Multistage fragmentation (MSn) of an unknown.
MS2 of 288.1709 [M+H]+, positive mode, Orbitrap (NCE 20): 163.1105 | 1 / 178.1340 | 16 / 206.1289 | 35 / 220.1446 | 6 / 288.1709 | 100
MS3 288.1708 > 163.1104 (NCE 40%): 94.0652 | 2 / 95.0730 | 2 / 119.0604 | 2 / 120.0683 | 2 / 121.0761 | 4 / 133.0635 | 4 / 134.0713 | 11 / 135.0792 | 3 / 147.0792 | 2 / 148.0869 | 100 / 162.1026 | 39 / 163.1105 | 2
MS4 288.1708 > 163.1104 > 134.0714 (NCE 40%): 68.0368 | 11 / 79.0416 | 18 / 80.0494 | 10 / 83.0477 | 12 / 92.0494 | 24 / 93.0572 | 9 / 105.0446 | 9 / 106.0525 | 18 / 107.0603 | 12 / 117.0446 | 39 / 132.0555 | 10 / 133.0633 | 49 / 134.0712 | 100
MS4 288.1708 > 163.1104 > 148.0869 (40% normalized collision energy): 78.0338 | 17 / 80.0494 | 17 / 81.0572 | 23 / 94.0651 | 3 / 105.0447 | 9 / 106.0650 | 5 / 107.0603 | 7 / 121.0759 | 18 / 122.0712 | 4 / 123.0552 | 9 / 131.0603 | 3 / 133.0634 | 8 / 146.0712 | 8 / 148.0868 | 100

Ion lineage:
C16H22N3O2+ -(C7H9O2)-> C9H13N3+ -(C2H5)-> C7H8N3+
C16H22N3O2+ -(C7H9O2)-> C9H13N3+ -(CH3)-> C8H10N3+
formula: C16H21N3O2
smiles: CC(C)(C)c1ccnc(N2CCOC(c3ccco3)C2)n1
